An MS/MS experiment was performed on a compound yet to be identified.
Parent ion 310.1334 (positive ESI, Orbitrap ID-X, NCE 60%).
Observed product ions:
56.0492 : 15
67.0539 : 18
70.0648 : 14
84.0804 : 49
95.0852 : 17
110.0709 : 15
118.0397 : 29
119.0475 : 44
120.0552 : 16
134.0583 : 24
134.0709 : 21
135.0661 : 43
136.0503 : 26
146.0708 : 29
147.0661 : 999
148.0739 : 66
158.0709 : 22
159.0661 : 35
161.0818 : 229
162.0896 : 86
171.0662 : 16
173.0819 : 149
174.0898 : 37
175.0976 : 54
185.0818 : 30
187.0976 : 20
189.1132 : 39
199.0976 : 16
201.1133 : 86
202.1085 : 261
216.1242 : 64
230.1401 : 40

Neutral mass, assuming [M+H]+: 310.1334 - 1.0073 = 309.1261 Da.
Even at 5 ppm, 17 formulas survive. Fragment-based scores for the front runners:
C11H13F2N9 -0.2 ppm, 97%
C13H19N5O2S +0.6 ppm, 98%
C13H16F5N3 -1.0 ppm, 35%
C8H14F3N9O -3.9 ppm, 44%
C10H17F6N3O -4.7 ppm, 30%
Fragment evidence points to C13H19N5O2S; deviation +0.6 ppm, 7 rings plus double bonds.
Fragments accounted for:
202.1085 C10H12N5+, loss of C3H8O2S
201.1133 C11H13N4+, loss of C2H7NO2S
173.0819 C9H9N4+, loss of C4H11NO2S
161.0818 C8H9N4+, loss of C5H11NO2S
147.0661 C7H7N4+, loss of C6H13NO2S
Confirmed: N1(c2ncnc3[nH]ccc23)CCC(N(C)S(C)(=O)=O)CC1 (C13H19N5O2S).
